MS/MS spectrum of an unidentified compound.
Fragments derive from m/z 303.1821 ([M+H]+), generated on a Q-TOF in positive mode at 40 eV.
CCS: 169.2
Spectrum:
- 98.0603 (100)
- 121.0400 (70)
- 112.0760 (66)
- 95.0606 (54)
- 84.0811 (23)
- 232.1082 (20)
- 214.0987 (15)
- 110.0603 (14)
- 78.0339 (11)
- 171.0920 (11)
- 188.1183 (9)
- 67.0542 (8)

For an [M+H]+ ion, the uncharged species has mass 303.1821 - 1.0073 = 302.1748 Da.
Against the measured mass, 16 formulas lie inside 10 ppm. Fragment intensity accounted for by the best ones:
C16H22N4O2 +1.8 ppm, 100%
C13H23FN4O3 -2.0 ppm, 72%
C14H27N2O3P -3.7 ppm, 72%
C9H19FN10O +6.9 ppm, 100%
Fragment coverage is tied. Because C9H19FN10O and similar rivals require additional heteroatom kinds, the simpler C16H22N4O2 is chosen (+1.8 ppm; RDBE 8).
Observed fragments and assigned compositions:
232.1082 C12H14N3O2+, loss of pyrrolidine (C4H9N)
214.0987 C12H12N3O+, loss of C4H11NO
121.0400 C6H5N2O+, loss of C10H18N2O
112.0760 C6H10NO+, loss of C10H13N3O
98.0603 C5H8NO+, loss of C11H15N3O
95.0606 C5H7N2+, loss of C11H16N2O2
84.0811 C5H10N+, loss of C11H13N3O2; tetrahydropyridinium (piperidine type)
Substructures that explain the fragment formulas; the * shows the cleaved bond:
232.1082 *C(=O)N1CCC(C(=O)Nc2ccccn2)CC1
121.0400 *C(=O)Nc1ccccn1
98.0603 *C(=O)N1CCCC1
95.0606 *Nc1ccccn1
Solution: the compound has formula C16H22N4O2 and SMILES O=C(Nc1ccccn1)C1CCN(C(=O)N2CCCC2)CC1.
